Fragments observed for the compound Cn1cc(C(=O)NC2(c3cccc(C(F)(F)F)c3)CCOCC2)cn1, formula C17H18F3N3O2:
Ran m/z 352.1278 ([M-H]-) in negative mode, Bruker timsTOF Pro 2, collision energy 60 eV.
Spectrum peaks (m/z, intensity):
m/z, интенсивность, отнесение
81.046, 0.948, C4H5N2-
81.051, 0.171, 
105.044, 0.041, 
125.019, 0.044, 
145.027, 1.000, C7H4F3-
148.089, 0.027, 
149.072, 0.024, C8H9N2O-
162.022, 0.052, 
170.026, 0.038, 
212.027, 0.052, 
212.031, 0.198, 
227.054, 0.051, 
Collision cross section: 182.2
